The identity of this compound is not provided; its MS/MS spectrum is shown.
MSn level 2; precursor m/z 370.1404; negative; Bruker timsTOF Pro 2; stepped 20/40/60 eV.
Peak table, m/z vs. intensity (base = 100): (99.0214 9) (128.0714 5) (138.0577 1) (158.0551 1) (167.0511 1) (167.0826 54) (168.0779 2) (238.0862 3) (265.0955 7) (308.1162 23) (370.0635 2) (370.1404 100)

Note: [M-H]- assumed; M = 370.1404 + 1.0073 = 371.1477 Da.
Within 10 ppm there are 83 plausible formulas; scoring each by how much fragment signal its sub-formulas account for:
C14H22ClN7O3 +1.1 ppm, 99%
C19H21N3O5 -1.2 ppm, 100%
C13H22N7O4P +1.6 ppm, 100%
C12H26N3O8P +5.2 ppm, 99%
Equal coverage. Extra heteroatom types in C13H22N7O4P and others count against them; C19H21N3O5 stands (-1.2 ppm, RDBE 11).
Working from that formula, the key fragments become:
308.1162 C18H16N2O3-, loss of CH4NO2
128.0714 C6H10NO2-, loss of C13H10N2O3
Q: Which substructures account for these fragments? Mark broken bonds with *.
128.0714 *N1CCCC(C(=O)O)C1
Verdict: O=C(O)C1CCCN(C(=O)Cn2c(=O)ccn(Cc3ccccc3)c2=O)C1 (formula C19H21N3O5).
